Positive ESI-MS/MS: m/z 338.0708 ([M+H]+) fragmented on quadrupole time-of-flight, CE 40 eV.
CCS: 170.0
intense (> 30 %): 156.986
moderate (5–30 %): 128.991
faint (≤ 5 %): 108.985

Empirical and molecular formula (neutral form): C15H13ClFN3O3
Which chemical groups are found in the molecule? amide, benzene ring, pyrrolidine, pyrimidine, aryl fluoride, aryl chloride
Give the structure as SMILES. O=C(c1cc(F)ccc1Cl)N1CCC(c2cc(=O)[nH]c(=O)[nH]2)C1
Which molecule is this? 6-[1-(2-chloro-5-fluorobenzoyl)pyrrolidin-3-yl]-1,2,3,4-tetrahydropyrimidine-2,4-dione
